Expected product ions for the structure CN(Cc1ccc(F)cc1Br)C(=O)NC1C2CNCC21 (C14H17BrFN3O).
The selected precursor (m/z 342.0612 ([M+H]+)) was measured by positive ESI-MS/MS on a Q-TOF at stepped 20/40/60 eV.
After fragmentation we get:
# abundant
186.956 [C7H5BrF+]
# less abundant
125.072 [C6H9N2O+] 108.038 [C7H5F+] 217.998 [C8H10BrFN+] 82.065 [C5H8N+]
# low abundance
107.030 [C7H4F+] 313.033 [C13H15BrFN2O+] 342.062 [C14H18BrFN3O+]
Ion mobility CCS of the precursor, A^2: 165.4
